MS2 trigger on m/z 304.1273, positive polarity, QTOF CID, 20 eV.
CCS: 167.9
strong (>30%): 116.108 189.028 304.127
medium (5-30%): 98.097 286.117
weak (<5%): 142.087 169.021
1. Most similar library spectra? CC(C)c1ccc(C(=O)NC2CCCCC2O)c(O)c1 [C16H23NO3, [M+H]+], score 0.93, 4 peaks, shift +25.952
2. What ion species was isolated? [M+H]+
3. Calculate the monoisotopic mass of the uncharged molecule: 303.1195
4. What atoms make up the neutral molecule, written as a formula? C13H16F3N3O2
5. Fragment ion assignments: 286.117 C13H15F3N3O+; 189.028 C7H4F3N2O+; 116.108 C6H14NO+
6. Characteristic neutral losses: H2O (water) to 286.117
7. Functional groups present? alcohol, urea, pyridine, trifluoromethyl
8. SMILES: O=C(Nc1ccc(C(F)(F)F)nc1)N1CCCC(O)CC1
